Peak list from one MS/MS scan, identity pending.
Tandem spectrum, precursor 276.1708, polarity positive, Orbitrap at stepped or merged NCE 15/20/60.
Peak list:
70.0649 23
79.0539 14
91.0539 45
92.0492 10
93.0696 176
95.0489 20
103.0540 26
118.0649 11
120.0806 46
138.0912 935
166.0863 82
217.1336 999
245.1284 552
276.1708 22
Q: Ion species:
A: [M+H]+
Q: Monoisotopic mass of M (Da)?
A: 275.1634
Q: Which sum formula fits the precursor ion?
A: C15H22N3O2+
Q: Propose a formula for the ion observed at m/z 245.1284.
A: C14H17N2O2+
Q: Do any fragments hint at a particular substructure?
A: 70.0649 = pyrrolinium (proline/pyrrolidine immonium)
Q: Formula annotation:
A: C15H21N3O2
Q: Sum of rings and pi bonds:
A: 7
Q: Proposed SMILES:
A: C(=O)(c1ccc(C(C)C)cn1)N1CCCC1C(=O)NC
